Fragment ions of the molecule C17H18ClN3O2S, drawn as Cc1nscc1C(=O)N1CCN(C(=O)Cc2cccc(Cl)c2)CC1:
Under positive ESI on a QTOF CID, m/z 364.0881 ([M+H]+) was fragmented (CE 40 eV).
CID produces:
m/z (Th): 84.975 85.077 86.990 100.022 113.071 125.016 126.001 128.018 169.043 212.086 222.069
Int.: 0.02 0.03 0.09 0.03 0.02 0.25 1.00 0.14 0.02 0.03 0.02
annotation: - [C4H9N2+] - [C4H6NS+] [C5H9N2O+] [C7H6Cl+] [C5H4NOS+] [C5H6NOS+] [C7H9N2OS+] - [C12H13ClNO+]
